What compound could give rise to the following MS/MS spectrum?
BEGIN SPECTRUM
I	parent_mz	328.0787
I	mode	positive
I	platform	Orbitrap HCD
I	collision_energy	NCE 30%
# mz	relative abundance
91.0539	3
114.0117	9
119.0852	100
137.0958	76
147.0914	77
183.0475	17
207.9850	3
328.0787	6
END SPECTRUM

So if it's [M+H]+, the molecule itself is 328.0787 - 1.0073 = 327.0714 Da.
39 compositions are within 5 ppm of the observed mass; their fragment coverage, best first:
C11H11F2N7OS +0.1 ppm, 100%
C9H13F3N5O3P +1.9 ppm, 100%
C8H12F3N7O2S -3.4 ppm, 100%
C13H17N3O3S2 +0.9 ppm, 99%
Fragment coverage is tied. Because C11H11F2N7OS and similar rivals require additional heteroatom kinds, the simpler C13H17N3O3S2 is chosen (+0.9 ppm; RDBE 7).
Interpreting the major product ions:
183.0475 C9H11O2S+, loss of C4H7N3OS
119.0852 C9H11+, loss of C4H7N3O3S2
114.0117 C3H4N3S+, loss of C10H14O3S
Fragments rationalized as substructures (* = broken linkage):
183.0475 *S(=O)(=O)c1c(C)cc(C)cc1C
119.0852 *c1c(C)cc(C)cc1C
114.0117 *Cc1nnc(N*)s1
All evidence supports C13H17N3O3S2 with the connectivity S(=O)(=O)(Nc1nnc(COC)s1)c1c(C)cc(C)cc1C.
